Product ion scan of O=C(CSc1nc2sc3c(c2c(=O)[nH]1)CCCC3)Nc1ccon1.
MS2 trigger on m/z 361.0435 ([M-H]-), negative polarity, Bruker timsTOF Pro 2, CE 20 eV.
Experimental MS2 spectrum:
mz = { 361.044,287.061,277.012,251.033,237.016 };
h = { 14,100,10,6,2 };
CCS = 183.2
